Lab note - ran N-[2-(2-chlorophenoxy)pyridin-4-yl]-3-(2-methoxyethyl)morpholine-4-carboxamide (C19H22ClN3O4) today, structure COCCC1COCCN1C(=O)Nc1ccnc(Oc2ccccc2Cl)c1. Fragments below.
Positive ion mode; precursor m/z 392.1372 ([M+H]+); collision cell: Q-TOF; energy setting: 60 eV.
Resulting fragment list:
small peaks (0-5%): 76.019 141.058 155.061 156.069 219.033. mid-size peaks (5-30%): 86.061 91.030 111.000 114.056 137.035 138.011 183.056 184.064. big peaks (30-100%): 119.024 211.051 247.027.
Ion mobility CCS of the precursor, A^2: 191.6
